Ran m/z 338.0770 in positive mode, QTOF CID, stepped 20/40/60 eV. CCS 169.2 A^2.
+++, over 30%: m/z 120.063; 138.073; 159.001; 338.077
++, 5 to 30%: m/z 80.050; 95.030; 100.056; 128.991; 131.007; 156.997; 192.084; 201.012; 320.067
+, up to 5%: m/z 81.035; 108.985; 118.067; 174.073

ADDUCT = [M+H]+
FRAGMENTS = 320.067 C14H14ClF3NO2+; 192.084 C8H12F2NO2+; 174.073 C8H10F2NO+; 138.073 C5H10F2NO+; 128.991 C6H3ClF+; 120.063 C5H8F2N+; 118.067 C5H9FNO+; 100.056 C5H7FN+
NEUTRAL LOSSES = H2O (water) to 320.067
FORMULA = C14H15ClF3NO3
SMILES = O=C(CCOc1ccc(Cl)c(F)c1)N1CC(F)(F)CC1CO
